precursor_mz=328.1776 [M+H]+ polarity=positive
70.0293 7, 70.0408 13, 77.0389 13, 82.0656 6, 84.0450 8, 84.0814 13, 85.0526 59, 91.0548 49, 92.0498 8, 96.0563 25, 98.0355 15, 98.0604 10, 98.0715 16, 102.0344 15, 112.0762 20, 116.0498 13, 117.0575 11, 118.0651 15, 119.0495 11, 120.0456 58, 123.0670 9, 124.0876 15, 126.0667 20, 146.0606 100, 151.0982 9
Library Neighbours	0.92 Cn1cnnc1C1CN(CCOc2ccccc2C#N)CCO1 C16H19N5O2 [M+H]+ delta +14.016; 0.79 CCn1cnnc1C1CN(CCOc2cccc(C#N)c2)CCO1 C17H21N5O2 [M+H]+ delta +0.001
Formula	C17H21N5O2
Precursor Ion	C17H22N5O2+
Fragments	146.0606 C9H8NO+; 126.0667 C5H8N3O+; 120.0456 C7H6NO+; 96.0563 C4H6N3+; 91.0548 C7H7+
Smiles	CCn1cnnc1C1CN(CCOc2ccccc2C#N)CCO1
Instrument	Bruker timsTOF Pro 2
Collision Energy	60 eV
Ccs	171.5
